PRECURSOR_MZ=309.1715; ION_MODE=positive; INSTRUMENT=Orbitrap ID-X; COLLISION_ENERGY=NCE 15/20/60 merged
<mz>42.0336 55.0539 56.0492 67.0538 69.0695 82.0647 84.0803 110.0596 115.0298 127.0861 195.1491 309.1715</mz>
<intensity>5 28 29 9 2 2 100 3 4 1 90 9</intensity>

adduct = [M+H]+
fragments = 195.1491 C11H19N2O+; 84.0803 C5H10N+; 67.0538 C5H7+; 56.0492 C3H6N+; 55.0539 C4H7+
formula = C15H21FN4O2
rdbe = 7
groups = urea; piperidine; pyrimidine; aryl fluoride
smiles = O=C(NC1CCCC1)N1CCC(Oc2ncc(F)cn2)CC1
